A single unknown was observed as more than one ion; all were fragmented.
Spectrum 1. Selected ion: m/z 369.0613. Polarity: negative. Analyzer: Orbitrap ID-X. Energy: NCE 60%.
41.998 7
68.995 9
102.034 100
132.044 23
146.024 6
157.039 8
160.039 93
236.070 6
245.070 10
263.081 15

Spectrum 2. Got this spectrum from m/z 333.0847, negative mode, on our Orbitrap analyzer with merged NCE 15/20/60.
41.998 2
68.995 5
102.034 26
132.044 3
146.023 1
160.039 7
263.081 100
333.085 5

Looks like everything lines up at 334.0919 from 369.0613 as [M+Cl]-, 334.0920 from 333.0847 as [M-H]- neutral.
Q: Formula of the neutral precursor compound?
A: C17H13F3N2O2
Q: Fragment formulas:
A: from the [M-H]- precursor, 263.081 C16H11N2O2-, 160.039 C9H6NO2-, 102.034 C7H4N-, 68.995 CF3-
Q: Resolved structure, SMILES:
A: N#Cc1cccc(C(=O)NCC(O)(c2ccccc2)C(F)(F)F)c1
